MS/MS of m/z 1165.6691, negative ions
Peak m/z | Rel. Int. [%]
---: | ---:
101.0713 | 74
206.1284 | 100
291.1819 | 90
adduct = [M+HCOO]-
neutral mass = 1120.6698
formula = C62H84N14O6
smiles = CNC(C)C(=O)NC1CCCCC2CCC(C(=O)NC(c3ccccc3)c3cn(CCCCc4ccc(CCCCn5cc(C(NC(=O)C6CCC7CCCCC(NC(=O)C(C)NC)C(=O)N76)c6ccccc6)nn5)cc4)nn3)N2C1=O
instrument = Orbitrap ID-X
collision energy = NCE 60%
